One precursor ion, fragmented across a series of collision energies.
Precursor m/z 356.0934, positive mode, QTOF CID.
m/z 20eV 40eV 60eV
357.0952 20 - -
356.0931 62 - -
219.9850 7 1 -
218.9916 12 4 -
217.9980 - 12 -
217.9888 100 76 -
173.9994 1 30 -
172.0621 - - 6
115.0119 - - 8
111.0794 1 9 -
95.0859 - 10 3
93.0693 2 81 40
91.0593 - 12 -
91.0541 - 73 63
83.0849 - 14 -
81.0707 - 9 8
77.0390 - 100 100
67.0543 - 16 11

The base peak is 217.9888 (C8H5NNaO3S+) when the collision energy is low and 77.0390 (C6H5+) when it is high.
Question: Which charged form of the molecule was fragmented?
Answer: [M+Na]+
Question: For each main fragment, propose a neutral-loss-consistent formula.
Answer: 217.9888 C8H5NNaO3S+, 173.9994 C7H5NNaOS+, 95.0859 C7H11+, 93.0693 C7H9+, 91.0541 C7H7+, 83.0849 C6H11+, 77.0390 C6H5+, 67.0543 C5H7+
Question: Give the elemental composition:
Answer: C17H19NO4S
Question: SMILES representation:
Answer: CCOC1CC(OC(=O)c2csc(-c3ccco3)n2)C12CCC2
